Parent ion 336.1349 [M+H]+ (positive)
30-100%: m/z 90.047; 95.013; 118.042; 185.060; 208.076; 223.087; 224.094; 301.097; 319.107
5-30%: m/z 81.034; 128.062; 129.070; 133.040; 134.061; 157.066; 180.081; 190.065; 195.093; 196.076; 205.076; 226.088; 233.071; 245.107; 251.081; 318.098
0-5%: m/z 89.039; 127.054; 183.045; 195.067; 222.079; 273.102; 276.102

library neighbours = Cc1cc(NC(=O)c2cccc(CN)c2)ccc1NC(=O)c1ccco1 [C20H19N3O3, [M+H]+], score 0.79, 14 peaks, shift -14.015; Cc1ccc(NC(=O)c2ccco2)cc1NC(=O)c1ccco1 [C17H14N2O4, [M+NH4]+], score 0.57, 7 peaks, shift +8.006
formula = C19H17N3O3
fragments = 319.107 C19H15N2O3+, 301.097 C19H13N2O2+, 251.081 C15H11N2O2+, 224.094 C14H12N2O+, 223.087 C14H11N2O+, 208.076 C14H10NO+, 95.013 C5H3O2+, 90.047 C7H6+
name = N-{4-[3-(aminomethyl)benzamido]phenyl}furan-2-carboxamide
smiles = NCc1cccc(C(=O)Nc2ccc(NC(=O)c3ccco3)cc2)c1
instrument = Bruker timsTOF Pro 2
collision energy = 40 eV
ccs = 180.2
